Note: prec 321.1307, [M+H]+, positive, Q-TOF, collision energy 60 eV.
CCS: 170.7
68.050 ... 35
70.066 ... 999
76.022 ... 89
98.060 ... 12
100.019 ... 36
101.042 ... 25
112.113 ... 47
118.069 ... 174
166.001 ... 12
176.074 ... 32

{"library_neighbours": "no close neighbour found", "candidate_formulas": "C13H24N2O3S2 (+1.8 ppm), C8H19F3N6O2S (-2.5 ppm), C9H23F2N4O2PS (-4.1 ppm), C11H21FN6S2 (-5.9 ppm); 50 CHNOPSFCl formulas within 10 ppm", "formula": "C13H24N2O3S2", "diagnostic_ions": "70.066 = pyrrolinium (proline/pyrrolidine immonium)", "smiles": "CCCS(=O)(=O)N1CCCC1C(=O)N1CCSC(C)C1"}
